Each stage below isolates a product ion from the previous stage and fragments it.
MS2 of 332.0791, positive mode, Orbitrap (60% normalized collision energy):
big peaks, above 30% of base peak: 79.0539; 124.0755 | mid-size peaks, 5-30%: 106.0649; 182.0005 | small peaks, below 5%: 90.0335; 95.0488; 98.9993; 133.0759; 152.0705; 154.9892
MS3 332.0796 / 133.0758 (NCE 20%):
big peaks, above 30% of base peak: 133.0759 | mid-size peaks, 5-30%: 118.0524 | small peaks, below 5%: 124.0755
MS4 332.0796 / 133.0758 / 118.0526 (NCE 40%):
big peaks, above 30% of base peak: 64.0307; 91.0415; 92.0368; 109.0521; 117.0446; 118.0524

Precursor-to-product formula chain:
C16H15ClN3O3+, minus C8H6ClNO3 gives C8H9N2+, minus CH3 gives C7H6N2+
Adduct: [M+H]+
Formula: C16H14ClN3O3
Smiles: CCc1ccc(C(=O)NN=Cc2cc3c(cc2Cl)OCO3)nc1
